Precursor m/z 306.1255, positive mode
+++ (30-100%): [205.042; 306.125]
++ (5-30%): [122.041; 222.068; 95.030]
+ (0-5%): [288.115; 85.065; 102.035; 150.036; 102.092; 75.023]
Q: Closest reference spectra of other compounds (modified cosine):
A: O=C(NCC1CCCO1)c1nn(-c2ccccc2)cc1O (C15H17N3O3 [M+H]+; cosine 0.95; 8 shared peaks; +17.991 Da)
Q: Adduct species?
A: [M+H]+
Q: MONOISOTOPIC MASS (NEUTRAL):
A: 305.1176
Q: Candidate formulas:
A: C8H22ClFN5O2P (-0.5 ppm), C15H16FN3O3 (+2.1 ppm), C12H23ClF3NS (-3.1 ppm); 41 CHNOPSFCl formulas within 10 ppm
Q: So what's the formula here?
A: C15H16FN3O3
Q: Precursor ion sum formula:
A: C15H17FN3O3+
Q: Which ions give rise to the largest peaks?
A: 288.115 C15H15FN3O2+, 222.068 C10H9FN3O2+, 205.042 C10H6FN2O2+, 95.030 C6H4F+, 85.065 C5H9O+
Q: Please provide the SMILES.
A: O=C(NCC1CCCO1)c1nn(-c2ccccc2F)cc1O
Q: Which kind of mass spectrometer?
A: Bruker timsTOF Pro 2
Q: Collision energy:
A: 20/40/60 eV combined
Q: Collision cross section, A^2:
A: 171.5
